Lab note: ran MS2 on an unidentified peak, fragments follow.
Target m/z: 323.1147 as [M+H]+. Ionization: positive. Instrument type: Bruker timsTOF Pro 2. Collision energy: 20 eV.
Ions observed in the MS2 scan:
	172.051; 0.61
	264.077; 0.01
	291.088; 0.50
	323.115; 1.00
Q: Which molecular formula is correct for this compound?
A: C17H14N4O3
Q: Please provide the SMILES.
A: COC(=O)c1ccccc1NC(=O)c1cccc(-n2cncn2)c1
Q: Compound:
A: methyl 2-[3-(1H-1,2,4-triazol-1-yl)benzamido]benzoate
